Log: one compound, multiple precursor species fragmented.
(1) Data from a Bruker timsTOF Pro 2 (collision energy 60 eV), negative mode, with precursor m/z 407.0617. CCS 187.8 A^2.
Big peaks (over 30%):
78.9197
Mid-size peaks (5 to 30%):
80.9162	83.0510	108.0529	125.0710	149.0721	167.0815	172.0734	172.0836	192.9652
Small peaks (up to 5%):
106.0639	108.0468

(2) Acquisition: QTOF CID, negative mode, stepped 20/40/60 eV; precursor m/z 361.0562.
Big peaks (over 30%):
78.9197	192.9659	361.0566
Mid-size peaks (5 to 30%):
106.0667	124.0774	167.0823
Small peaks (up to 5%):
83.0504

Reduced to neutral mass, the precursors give 362.0635 from 407.0617 as [M+HCOO]-, 362.0635 from 361.0562 as [M-H]-.
1. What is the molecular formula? C17H19BrN2O2
2. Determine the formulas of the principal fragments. from the [M-H]- precursor, 192.9659 C9H6Br-; 167.0823 C8H11N2O2-; 124.0774 C7H10NO-; 106.0667 C7H8N-; 78.9197 Br-
3. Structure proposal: C1(NC(=O)CCc2c(C)noc2C)CCc2c(Br)cccc21
